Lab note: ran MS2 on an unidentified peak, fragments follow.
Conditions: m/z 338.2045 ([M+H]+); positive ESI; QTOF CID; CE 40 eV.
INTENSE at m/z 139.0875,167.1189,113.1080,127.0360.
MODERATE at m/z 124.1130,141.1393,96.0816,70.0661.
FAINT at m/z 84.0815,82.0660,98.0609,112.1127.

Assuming [M+H]+, what neutral mass results? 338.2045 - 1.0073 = 337.1972 Da.
Of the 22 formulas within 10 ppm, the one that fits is C18H25F2N3O (+1.9 ppm, RDBE 7).
Diagnostic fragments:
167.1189 C9H15N2O+, loss of C9H11F2N
141.1393 C8H17N2+, loss of C10H9F2NO
139.0875 C7H11N2O+, loss of C11H15F2N
127.0360 C7H5F2+, loss of C11H21N3O
124.1130 C8H14N+, loss of C10H12F2N2O
113.1080 C6H13N2+, loss of C12H13F2NO
96.0816 C6H10N+, loss of C12H16F2N2O
84.0815 C5H10N+, loss of C13H16F2N2O
70.0661 C4H8N+, loss of C14H18F2N2O; pyrrolinium (proline/pyrrolidine immonium)
Bond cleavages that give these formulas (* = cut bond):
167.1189 *C(=O)N1CCC(N2CCCC2)C1
141.1393 *N1CCC(N2CCCC2)C1
127.0360 *C(*)c1cc(F)ccc1F
124.1130 *CCC(C*)N1CCCC1
Identified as N(C(=O)N1CCC(N2CCCC2)C1)C(CC)c1cc(F)ccc1F (molecular formula C18H25F2N3O).
